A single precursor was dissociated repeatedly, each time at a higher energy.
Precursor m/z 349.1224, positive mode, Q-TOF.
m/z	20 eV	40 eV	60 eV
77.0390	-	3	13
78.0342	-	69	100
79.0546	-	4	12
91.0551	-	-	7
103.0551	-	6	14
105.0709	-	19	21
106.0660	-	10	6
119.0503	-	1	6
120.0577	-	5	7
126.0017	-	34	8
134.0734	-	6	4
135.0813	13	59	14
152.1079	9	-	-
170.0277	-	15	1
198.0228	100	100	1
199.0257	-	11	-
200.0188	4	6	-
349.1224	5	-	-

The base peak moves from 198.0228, C8H8NO3S+, at the lowest energy to 78.0342, C5H4N+, at the highest.
adduct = [M+H]+
formula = C17H20N2O4S
smiles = COc1ccc(CCNC(=O)C(C)S(=O)(=O)c2ccccn2)cc1
